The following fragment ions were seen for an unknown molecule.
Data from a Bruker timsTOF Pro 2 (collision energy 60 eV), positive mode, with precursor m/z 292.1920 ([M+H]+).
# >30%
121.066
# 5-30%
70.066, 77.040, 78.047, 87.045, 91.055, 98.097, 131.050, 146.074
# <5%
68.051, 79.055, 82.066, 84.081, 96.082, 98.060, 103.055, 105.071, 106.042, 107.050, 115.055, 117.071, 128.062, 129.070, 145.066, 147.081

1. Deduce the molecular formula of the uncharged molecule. C17H25NO3
2. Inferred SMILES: COc1ccc(CC2CCN(CCCC(=O)O)CC2)cc1
